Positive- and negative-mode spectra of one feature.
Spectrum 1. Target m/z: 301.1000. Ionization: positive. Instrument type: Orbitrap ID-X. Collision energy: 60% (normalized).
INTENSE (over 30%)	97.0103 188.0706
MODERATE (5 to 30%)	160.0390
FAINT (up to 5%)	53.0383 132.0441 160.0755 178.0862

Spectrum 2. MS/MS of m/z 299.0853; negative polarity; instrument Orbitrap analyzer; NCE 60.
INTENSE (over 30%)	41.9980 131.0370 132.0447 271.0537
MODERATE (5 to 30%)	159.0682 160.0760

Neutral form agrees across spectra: 300.0927 from 301.1000 as [M+H]+; 300.0926 from 299.0853 as [M-H]-.
Neutral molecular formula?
C16H16N2O2S
Which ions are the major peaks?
from the [M-H]- precursor, 271.0537 C14H11N2O2S-; 160.0760 C10H10NO-; 132.0447 C8H6NO-; 131.0370 C8H5NO-; 41.9980 CNO-
Any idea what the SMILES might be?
CCN1C(=O)Cc2cc(C(=O)NCc3cccs3)ccc21
State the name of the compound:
1-ETHYL-2-OXO-N-[(THIOPHEN-2-YL)METHYL]-2,3-DIHYDRO-1H-INDOLE-5-CARBOXAMIDE
